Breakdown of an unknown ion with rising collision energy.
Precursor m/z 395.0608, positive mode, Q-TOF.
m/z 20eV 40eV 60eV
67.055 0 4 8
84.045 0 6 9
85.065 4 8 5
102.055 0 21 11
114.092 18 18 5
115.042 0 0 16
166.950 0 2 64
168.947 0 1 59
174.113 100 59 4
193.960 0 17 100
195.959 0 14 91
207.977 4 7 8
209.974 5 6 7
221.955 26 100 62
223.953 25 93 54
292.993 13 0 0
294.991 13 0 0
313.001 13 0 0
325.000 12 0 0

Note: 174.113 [C8H16NO3+] is the top peak at low CE, replaced by 193.960 [C8H5BrN+] once the energy is high.
Question: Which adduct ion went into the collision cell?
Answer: [M+H]+
Question: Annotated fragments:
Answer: 292.993 C12H10BrN2O2+, 221.955 C9H5BrNO+, 193.960 C8H5BrN+, 174.113 C8H16NO3+, 115.042 C8H5N+, 114.092 C6H12NO+, 102.055 C4H8NO2+
Question: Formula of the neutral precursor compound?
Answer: C17H19BrN2O4
Question: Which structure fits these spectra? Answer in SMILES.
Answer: O=C(O)CCN(C(=O)c1[nH]c2ccccc2c1Br)C1CCOCC1
